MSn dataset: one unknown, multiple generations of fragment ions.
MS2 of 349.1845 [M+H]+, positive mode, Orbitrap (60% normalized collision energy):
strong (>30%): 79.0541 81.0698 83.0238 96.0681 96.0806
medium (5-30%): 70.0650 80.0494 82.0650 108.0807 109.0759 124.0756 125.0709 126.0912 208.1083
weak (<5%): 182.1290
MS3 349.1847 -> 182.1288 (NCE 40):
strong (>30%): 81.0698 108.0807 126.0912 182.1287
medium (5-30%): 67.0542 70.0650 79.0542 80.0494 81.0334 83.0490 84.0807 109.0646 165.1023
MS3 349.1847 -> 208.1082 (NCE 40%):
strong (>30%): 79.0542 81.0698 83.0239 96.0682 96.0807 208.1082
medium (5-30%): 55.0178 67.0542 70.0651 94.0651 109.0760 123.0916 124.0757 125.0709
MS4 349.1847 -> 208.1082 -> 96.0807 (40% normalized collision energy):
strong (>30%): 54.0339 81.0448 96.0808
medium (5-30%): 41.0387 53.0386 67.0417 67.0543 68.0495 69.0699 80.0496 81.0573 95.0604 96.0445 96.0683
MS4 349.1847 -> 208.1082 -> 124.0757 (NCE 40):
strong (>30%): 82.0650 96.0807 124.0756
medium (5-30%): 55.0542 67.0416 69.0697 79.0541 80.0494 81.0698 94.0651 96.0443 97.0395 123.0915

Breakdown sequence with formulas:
C15H24F3N4O2+ -(C6H8F3NO)-> C9H16N3O+
C15H24F3N4O2+ -(C5H10F3N)-> C10H14N3O2+ -(C4H4N2O2)-> C6H10N+
C15H24F3N4O2+ -(C5H10F3N)-> C10H14N3O2+ -(C3H4N2O)-> C7H10NO+
FORMULA: C15H23F3N4O2
SMILES: Cc1noc(CC2CCCN(C(=O)NC(C(C)C)C(F)(F)F)C2)n1
NAME: 3-[(3-methyl-1,2,4-oxadiazol-5-yl)methyl]-N-[(2S)-1,1,1-trifluoro-3-methylbutan-2-yl]piperidine-1-carboxamide
